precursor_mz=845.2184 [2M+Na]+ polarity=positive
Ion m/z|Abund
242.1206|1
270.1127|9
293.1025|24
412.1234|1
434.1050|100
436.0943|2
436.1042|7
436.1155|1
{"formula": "C22H21NO5S", "groups": "amide; sulfone; methoxy; benzene ring; furan", "name": "1-{5-[(benzenesulfonyl)methyl]furan-2-carbonyl}-6-methoxy-1,2,3,4-tetrahydroquinoline", "smiles": "COc1ccc2c(c1)CCCN2C(=O)c1ccc(CS(=O)(=O)c2ccccc2)o1", "instrument": "Bruker timsTOF Pro 2", "collision_energy": "60 eV", "ccs": "288.5"}
